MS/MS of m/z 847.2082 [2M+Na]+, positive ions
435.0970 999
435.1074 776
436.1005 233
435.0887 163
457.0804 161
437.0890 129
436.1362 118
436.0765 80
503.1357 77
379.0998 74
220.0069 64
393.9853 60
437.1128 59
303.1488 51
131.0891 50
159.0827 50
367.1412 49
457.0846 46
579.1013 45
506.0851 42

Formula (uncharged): C21H20N2O5S
Structure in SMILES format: Cc1ccc(CC(CNC(=O)c2ccc(NC(=O)c3ccco3)s2)C(=O)O)cc1
Name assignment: 3-{[5-(furan-2-amido)thiophen-2-yl]formamido}-2-[(4-methylphenyl)methyl]propanoic acid
Instrument: Bruker timsTOF Pro 2
CE: 20/40/60 eV combined
CCS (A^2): 280.7
